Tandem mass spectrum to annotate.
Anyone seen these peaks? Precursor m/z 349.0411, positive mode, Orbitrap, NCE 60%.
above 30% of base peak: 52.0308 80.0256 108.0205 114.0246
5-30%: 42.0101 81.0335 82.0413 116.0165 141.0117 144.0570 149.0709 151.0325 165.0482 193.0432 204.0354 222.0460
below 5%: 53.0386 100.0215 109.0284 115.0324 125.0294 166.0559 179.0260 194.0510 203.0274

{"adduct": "[M+H]+", "neutral_mass": "348.0335", "precursor_ion": "C16H14ClN2O3S+", "fragments": "204.0354 C10H8N2OS+, 114.0246 C4H6N2S+, 52.0308 C4H4+", "formula": "C16H13ClN2O3S", "rdbe": "11", "groups": "amide, benzene ring, furan, thiazole, aryl chloride", "smiles": "c1(OCc2ccc(C(=O)Nc3ncc(C)s3)o2)ccccc1Cl"}
